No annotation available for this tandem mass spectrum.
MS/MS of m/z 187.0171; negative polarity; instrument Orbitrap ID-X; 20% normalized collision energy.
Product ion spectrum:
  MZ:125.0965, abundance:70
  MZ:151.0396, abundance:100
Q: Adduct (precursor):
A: [M+Cl]-
Q: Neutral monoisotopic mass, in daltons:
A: 152.0473
Q: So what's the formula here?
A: C8H8O3
Q: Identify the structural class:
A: Carbonyl compounds
Q: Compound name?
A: 3',5'-Dihydroxyacetophenone
Q: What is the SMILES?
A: c1c(O)cc(C(C)=O)cc1O
